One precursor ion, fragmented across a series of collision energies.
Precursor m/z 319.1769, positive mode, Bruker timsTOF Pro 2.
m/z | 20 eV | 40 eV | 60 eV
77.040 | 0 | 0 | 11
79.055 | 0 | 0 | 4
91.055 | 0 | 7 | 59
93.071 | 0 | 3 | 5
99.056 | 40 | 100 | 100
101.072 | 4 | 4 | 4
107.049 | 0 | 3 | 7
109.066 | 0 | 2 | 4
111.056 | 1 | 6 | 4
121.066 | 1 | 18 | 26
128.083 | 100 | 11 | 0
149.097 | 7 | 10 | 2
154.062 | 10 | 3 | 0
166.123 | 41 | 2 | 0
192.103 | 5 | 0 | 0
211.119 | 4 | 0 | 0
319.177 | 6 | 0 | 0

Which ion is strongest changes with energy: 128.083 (C5H10N3O+) at the low end, 99.056 (C4H7N2O+) at the high end.
Ion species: [M+H]+. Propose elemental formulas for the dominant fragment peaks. 166.123 C10H16NO+, 154.062 C6H8N3O2+, 128.083 C5H10N3O+, 121.066 C8H9O+, 99.056 C4H7N2O+, 91.055 C7H7+, 77.040 C6H5+. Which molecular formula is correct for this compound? C16H22N4O3. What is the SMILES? Cc1ccc(OCC(C)NC(=O)NCCc2nc(C)no2)cc1.
